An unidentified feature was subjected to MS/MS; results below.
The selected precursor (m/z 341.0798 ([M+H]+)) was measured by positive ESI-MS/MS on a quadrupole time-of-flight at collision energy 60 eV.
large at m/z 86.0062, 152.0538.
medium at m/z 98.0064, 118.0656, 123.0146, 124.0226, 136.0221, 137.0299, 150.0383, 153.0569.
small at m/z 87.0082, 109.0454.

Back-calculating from [M+H]+, 341.0798 - 1.0073 yields a neutral mass of 340.0725 Da.
114 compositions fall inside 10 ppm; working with C15H17FN2O2S2 (+2.9 ppm; RDBE 8).
Going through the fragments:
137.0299 C7H7NS+, loss of C8H11FNO2S
109.0454 C7H6F+, loss of C8H12N2O2S2; fluorobenzyl
98.0064 C4H4NS+, loss of C11H14FNO2S
86.0062 C3H4NS+, loss of C12H14FNO2S
Interpreted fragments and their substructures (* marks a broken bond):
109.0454 *c1cc(C)cc(F)c1
86.0062 *c1nccs1
Candidate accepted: Cc1cc(F)cc(S(=O)(=O)NC2(c3nccs3)CCCC2)c1, C15H17FN2O2S2.
